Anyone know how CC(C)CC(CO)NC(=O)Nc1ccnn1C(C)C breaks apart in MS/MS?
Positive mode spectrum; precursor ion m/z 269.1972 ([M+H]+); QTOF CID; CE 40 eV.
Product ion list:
m/z        height     ion
================================
82.041     0.05       C3H4N3+
83.087     0.05       C6H11+
84.057     0.88       C3H6N3+
110.036    1.00       C4H4N3O+
118.123    0.05       C6H16NO+
126.103    0.03       C6H12N3+
152.082    0.04       C7H10N3O+
